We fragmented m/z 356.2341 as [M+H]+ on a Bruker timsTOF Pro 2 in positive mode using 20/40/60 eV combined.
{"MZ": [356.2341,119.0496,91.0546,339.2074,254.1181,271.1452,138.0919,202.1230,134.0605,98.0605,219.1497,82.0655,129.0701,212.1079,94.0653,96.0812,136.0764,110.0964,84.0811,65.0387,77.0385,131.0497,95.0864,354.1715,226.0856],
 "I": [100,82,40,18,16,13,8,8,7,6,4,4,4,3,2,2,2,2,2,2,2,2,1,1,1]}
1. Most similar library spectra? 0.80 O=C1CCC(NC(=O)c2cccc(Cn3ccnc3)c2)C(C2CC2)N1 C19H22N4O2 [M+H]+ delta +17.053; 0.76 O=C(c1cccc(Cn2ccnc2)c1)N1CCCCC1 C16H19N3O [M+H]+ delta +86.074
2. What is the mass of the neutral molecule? 355.2260
3. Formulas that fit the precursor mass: C21H29N3O2 (+2.4 ppm), C18H33N3O2S (-7.1 ppm), C14H34N3O5P (+9.1 ppm); 31 CHNOPSFCl formulas within 10 ppm
4. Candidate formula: C21H29N3O2
5. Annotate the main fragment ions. 339.2074 C21H27N2O2+, 271.1452 C16H19N2O2+, 254.1181 C16H16NO2+, 202.1230 C13H16NO+, 138.0919 C8H12NO+, 134.0605 C8H8NO+, 119.0496 C8H7O+, 91.0546 C7H7+
6. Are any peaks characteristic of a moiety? 91.0546 = benzyl/tropylium
7. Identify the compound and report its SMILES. O=C1CCC(NCc2cccc(C(=O)N3CCCCC3)c2)C2(CCC2)N1
8. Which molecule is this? 9-({[3-(piperidine-1-carbonyl)phenyl]methyl}amino)-5-azaspiro[3.5]nonan-6-one
